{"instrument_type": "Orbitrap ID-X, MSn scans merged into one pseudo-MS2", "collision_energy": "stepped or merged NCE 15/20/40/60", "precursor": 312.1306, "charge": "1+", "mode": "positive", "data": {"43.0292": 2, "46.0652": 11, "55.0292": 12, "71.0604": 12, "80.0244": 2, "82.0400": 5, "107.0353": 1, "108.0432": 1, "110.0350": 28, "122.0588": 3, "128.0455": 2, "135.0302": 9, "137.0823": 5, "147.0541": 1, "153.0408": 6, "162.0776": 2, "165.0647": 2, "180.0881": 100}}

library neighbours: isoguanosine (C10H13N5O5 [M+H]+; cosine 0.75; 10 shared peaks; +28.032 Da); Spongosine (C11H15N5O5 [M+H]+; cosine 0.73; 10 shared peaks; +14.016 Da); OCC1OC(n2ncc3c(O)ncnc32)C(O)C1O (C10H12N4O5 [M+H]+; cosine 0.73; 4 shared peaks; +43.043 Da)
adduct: [M+H]+
neutral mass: 311.1230
formula: C12H17N5O5
fragments: 180.0881 C7H10N5O+, 135.0302 C5H3N4O+, 46.0652 C2H8N+
neutral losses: C5H8O4 (an anhydropentose) to 180.0881
np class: Carbohydrates; Nucleosides
groups: alcohol, imidazole, pyrimidine
smiles: CN(C)c1nc(=O)c2ncn(C3OC(CO)C(O)C3O)c2[nH]1
name: N,N-Dimethylguanosine
reported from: Lactobacillus acidophilus
